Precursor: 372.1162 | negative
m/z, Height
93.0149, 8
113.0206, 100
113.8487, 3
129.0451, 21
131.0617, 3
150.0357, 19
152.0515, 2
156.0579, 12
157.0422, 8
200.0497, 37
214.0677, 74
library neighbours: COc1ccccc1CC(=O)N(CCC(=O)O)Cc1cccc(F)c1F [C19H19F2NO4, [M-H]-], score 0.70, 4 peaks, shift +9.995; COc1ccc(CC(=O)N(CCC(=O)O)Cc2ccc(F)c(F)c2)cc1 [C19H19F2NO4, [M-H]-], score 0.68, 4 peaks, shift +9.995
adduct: [M-H]-
formula: C19H17F2N3O3
groups: carboxylic acid, amide, benzene ring, pyridine, aryl fluoride
smiles: O=C(O)CCN(Cc1cccc(F)c1F)C(=O)Cc1c[nH]c2ncccc12
name: 3-{N-[(2,3-difluorophenyl)methyl]-2-{1H-pyrrolo[2,3-b]pyridin-3-yl}acetamido}propanoic acid
instrument: Bruker timsTOF Pro 2
collision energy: 40 eV
ccs: 189.3
